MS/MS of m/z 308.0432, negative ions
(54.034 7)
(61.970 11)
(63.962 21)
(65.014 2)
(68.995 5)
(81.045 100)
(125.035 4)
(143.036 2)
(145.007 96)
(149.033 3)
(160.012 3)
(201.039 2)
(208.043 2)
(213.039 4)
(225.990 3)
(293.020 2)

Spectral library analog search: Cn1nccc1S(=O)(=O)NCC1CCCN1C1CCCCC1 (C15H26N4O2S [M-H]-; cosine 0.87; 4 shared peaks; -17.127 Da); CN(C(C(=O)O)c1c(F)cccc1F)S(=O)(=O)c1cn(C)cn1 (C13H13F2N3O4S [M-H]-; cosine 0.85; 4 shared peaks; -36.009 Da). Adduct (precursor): [M-H]-. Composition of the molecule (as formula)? C9H10F3N5O2S. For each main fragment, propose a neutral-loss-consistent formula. 145.007 C4H5N2O2S-; 81.045 C4H5N2-; 63.962 O2S-. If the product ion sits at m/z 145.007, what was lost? C5H4F3N3. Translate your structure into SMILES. Cn1cc(S(=O)(=O)Nc2cn(C)nc2C(F)(F)F)cn1. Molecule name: 1-methyl-N-[1-methyl-3-(trifluoromethyl)-1H-pyrazol-4-yl]-1H-pyrazole-4-sulfonamide. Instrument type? Orbitrap ID-X. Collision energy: NCE 60.
